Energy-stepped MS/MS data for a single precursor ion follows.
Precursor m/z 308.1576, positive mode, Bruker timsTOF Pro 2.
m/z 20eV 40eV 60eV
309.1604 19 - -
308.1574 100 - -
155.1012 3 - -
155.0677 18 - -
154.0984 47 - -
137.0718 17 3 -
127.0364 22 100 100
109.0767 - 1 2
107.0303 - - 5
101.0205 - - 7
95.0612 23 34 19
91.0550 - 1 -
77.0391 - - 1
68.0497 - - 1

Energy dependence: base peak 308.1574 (C16H20F2N3O+) at low CE -> 127.0364 (C7H5F2+) at high CE.
1. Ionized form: [M+H]+
2. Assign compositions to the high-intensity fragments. 155.0677 C9H9F2+, 154.0984 C7H12N3O+, 137.0718 C7H9N2O+, 127.0364 C7H5F2+
3. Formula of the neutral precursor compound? C16H19F2N3O
4. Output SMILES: CCC(NC(=O)CCc1cnn(C)c1)c1cc(F)ccc1F
